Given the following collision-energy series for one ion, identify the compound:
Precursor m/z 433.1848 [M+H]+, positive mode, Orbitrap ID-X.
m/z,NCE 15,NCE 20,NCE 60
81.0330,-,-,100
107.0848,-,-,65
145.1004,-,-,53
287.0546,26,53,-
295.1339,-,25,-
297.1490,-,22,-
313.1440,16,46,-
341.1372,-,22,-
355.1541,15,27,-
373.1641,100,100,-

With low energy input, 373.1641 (C21H25O6+) is the prominent product ion; with high energy input, 81.0330 (C5H5O+) is.
fragments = 373.1641 C21H25O6+; 355.1541 C21H23O5+; 341.1372 C20H21O5+; 313.1440 C19H21O4+; 297.1490 C19H21O3+; 295.1339 C19H19O3+; 81.0330 C5H5O+
formula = C23H28O8
np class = Terpenoids > Diterpenoids > Spongiane diterpenoids
smiles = COC(=O)C1CC(OC(C)=O)C(=O)C2C1(C)CCC1C(=O)OC(c3ccoc3)CC12C
name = Salvinorin A
main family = Lamiaceae
